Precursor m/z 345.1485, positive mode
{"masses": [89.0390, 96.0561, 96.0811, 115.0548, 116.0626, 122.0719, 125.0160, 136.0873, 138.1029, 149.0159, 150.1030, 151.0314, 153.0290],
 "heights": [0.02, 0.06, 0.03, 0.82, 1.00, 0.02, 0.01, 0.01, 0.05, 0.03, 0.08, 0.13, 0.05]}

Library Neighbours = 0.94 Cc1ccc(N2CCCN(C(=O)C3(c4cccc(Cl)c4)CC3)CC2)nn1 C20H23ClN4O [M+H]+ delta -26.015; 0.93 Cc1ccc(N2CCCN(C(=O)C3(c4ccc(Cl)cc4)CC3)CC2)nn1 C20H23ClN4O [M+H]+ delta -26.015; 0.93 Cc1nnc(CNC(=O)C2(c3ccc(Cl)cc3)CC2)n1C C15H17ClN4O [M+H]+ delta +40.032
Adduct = [M+H]+
Neutral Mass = 344.1404
Formula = C18H21ClN4O
Fragments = 151.0314 C9H8Cl+, 150.1030 C8H12N3+, 116.0626 C9H8+, 115.0548 C9H7+, 96.0561 C4H6N3+
Rdbe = 10
Smiles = C1CCc2nnc(CNC(=O)C3(c4cccc(Cl)c4)CC3)n2CC1
Name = 1-(3-chlorophenyl)-N-({5H,6H,7H,8H,9H-[1,2,4]triazolo[4,3-a]azepin-3-yl}methyl)cyclopropane-1-carboxamide
Instrument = Bruker timsTOF Pro 2
Collision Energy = 60 eV
Ccs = 186.6
